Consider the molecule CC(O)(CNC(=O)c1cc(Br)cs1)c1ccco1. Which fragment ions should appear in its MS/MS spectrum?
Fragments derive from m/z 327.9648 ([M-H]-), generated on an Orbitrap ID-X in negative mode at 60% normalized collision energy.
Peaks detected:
41.998 65 CNO-
70.029 4
78.918 100
160.905 53
